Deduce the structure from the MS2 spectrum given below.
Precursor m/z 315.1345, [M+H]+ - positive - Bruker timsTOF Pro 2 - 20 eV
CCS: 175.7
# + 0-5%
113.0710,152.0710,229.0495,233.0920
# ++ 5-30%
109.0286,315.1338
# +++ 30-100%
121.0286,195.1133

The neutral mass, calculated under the [M+H]+ assumption, is 315.1345 - 1.0073 = 314.1272 Da.
48 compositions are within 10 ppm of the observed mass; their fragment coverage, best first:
C17H18N2O4 +1.8 ppm, 100%
C12H19ClN6O2 +4.5 ppm, 100%
C11H19N6O3P +5.1 ppm, 100%
C10H18N8O2S -0.4 ppm, 99%
C10H15FN8O3 +6.7 ppm, 99%
Result: C17H18N2O4 (+1.8 ppm, RDBE 10). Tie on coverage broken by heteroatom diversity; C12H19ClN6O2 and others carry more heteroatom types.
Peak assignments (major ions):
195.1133 C10H15N2O2+, loss of C7H4O2
152.0710 C8H10NO2+, loss of C9H9NO2
121.0286 C7H5O2+, loss of C10H14N2O2
109.0286 C6H5O2+, loss of C11H14N2O2
Substructures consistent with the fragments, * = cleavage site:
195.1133 *N1CCN(C(=O)c2occc2C)CC1
121.0286 *C(=O)c1ccccc1O
109.0286 *C(=O)c1occc1C
Identified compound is 2-[4-(3-methylfuran-2-carbonyl)piperazine-1-carbonyl]phenol; C17H18N2O4; Cc1ccoc1C(=O)N1CCN(C(=O)c2ccccc2O)CC1
